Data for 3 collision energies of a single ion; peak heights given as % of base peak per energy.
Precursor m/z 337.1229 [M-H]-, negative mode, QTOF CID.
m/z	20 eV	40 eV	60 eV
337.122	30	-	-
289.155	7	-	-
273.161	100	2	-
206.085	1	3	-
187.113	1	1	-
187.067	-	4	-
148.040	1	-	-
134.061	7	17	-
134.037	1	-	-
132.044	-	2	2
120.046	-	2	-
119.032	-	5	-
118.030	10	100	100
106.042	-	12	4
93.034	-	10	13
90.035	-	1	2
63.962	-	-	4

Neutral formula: C16H22N2O4S
Tentative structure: CC1(C)CC(NS(=O)(=O)Cc2noc3ccccc23)C(C)(C)O1
